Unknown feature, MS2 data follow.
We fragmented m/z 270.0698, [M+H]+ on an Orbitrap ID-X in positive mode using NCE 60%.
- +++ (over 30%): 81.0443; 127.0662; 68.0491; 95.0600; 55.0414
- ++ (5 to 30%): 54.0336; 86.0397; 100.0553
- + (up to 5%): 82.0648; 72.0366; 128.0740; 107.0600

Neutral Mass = 269.0634
Precursor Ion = C11H13FN3O2S+
Formula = C11H12FN3O2S
Smiles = O=S(=O)(Cc1cnn(CCF)c1)c1ccccn1
